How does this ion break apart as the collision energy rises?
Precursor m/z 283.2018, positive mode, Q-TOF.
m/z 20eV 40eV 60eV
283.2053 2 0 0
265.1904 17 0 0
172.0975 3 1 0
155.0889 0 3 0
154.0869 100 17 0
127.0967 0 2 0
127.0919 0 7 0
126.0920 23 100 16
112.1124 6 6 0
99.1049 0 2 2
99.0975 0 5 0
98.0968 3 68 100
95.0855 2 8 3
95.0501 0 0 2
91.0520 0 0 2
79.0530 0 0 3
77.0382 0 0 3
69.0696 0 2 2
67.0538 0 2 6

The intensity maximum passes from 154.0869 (C8H12NO2+) at low energy to 98.0968 (C6H12N+) at high energy.
In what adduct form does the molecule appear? [M+H]+. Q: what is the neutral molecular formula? C15H26N2O3. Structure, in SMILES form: O=C(CN1CCCCCC1=O)NCC1CCCCC1O.
